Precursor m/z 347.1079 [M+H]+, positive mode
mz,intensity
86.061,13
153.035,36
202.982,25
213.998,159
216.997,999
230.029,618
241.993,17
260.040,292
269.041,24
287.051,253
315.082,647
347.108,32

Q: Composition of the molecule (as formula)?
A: C14H19FN2O5S
Q: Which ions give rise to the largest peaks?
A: 315.082 C13H16FN2O4S+; 287.051 C11H12FN2O4S+; 260.040 C10H11FNO4S+; 230.029 C9H9FNO3S+; 216.997 C8H6FO4S+; 213.998 C8H5FNO3S+; 153.035 C8H6FO2+
Q: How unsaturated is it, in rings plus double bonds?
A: 6
Q: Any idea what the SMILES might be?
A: c1cc(C(=O)OC)c(S(=O)(=O)N(CC)CC(=O)NCC)cc1F
Q: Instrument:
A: Bruker timsTOF Pro 2
Q: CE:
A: 20 eV
Q: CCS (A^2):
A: 170.2
